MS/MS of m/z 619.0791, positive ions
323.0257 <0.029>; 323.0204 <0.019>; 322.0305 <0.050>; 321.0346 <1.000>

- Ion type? [2M+Na]+
- Give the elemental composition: C12H14N2O3S2
- Instrument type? Bruker timsTOF Pro 2
- Which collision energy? 20/40/60 eV combined
- Collision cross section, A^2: 246.0
